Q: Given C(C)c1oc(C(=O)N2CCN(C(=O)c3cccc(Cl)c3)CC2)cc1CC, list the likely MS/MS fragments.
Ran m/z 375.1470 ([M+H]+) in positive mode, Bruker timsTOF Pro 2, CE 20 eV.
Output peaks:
151.076;100.0 [C9H11O2+]
375.148;26.6 [C20H24ClN2O3+]
138.995;21.4 [C7H4ClO+]
251.059;19.1 [C12H12ClN2O2+]
CCS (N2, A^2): 197.6
